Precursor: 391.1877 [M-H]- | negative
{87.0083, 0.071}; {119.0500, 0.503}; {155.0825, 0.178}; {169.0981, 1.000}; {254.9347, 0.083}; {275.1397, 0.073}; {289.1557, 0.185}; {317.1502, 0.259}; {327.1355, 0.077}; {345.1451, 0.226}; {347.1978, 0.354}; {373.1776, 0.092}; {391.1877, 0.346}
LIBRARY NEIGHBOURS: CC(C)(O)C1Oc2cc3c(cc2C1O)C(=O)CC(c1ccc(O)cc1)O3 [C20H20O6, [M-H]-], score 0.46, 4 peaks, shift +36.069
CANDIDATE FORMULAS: C20H28N2O6 (+0.6 ppm), C18H30F2N2O3S (+1.2 ppm), C13H26ClFN10O (-3.5 ppm), C15H28F4N2O5 (+3.9 ppm); 44 CHNOPSFCl formulas within 5 ppm
FORMULA: C20H28N2O6
FRAGMENTS: 347.1978 C19H27N2O4-; 169.0981 C8H13N2O2-; 119.0500 C8H7O-
NEUTRAL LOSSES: CO2 (carbon dioxide) to 347.1978
GROUPS: ester; amide; phenol; benzene ring; epoxide
NAME: JPM-OEt
SMILES: CCOC(=O)C1OC1C(=O)NC(CC(C)C)C(=O)NCCc1ccc(O)cc1
INSTRUMENT: Orbitrap ID-X
COLLISION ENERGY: NCE 20%
